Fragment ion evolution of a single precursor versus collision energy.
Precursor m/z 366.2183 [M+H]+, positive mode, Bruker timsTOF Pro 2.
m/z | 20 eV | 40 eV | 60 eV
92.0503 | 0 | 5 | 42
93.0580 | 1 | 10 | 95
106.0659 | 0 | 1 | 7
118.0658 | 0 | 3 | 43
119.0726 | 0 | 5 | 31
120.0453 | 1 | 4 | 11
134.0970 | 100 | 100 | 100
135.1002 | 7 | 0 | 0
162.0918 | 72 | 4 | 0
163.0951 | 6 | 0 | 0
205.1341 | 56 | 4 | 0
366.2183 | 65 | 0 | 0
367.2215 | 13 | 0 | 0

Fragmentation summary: 205.1341 C12H17N2O+; 162.0918 C10H12NO+; 134.0970 C9H12N+; 120.0453 C7H6NO+; 119.0726 C8H9N+; 118.0658 C8H8N+; 93.0580 C6H7N+; 92.0503 C6H6N+. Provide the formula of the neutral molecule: C22H27N3O2. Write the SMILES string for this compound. CCCC(C(=O)Nc1ccc(C(=O)NC2CCCC2)cc1)c1ccccn1.
